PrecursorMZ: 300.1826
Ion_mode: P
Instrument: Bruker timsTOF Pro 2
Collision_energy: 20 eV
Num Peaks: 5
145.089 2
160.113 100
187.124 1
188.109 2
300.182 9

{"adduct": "[M+H]+", "neutral_mass": "299.1746", "precursor_ion": "C16H22N5O+", "fragments": "160.113 C11H14N+", "formula": "C16H21N5O", "rdbe": "9", "groups": "amide, aniline nitrogen, benzene ring", "smiles": "CC(NC(=O)C1(c2ccc(N(C)C)cc2)CC1)c1nc[nH]n1"}
